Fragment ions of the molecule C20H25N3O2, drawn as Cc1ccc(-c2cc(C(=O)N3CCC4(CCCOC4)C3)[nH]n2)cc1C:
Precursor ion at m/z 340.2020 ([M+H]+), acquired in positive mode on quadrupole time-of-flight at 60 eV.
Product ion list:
strong (>30%): 128.0631 144.0819 199.0873 [C12H11N2O+]
medium (5-30%): 91.0550 [C7H7+] 105.0709 [C8H9+] 115.0553 117.0708 127.0554 143.0734 143.0861 155.0611 [C10H7N2+] 171.0927 [C11H11N2+]
weak (<5%): 103.0547 [C8H7+] 104.0626 [C8H8+] 119.0864 130.0655 [C9H8N+] 131.0745 [C9H9N+] 142.1234 [C8H16NO+]
